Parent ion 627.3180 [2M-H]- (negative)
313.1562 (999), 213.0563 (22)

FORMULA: C18H22N2O3
SMILES: Cc1oc(C(=O)N2CCCC(N)C2)cc1COc1ccccc1
INSTRUMENT: Bruker timsTOF Pro 2
COLLISION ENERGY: 40 eV
CCS: 240.9
